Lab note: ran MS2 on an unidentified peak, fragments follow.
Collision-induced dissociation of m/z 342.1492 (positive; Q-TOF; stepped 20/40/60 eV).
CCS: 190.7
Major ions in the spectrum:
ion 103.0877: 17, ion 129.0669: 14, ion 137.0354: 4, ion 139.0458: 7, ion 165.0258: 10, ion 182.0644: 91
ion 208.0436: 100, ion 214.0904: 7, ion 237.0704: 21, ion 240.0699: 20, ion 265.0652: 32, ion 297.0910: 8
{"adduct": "[M+H]+", "fragments": "265.0652 C12H13N2O3S+; 208.0436 C10H10NO2S+; 182.0644 C9H12NOS+", "formula": "C15H23N3O4S", "name": "methyl 5-tert-butyl-2-({[(ethylcarbamoyl)methyl]carbamoyl}amino)thiophene-3-carboxylate", "smiles": "CCNC(=O)CNC(=O)Nc1sc(C(C)(C)C)cc1C(=O)OC"}
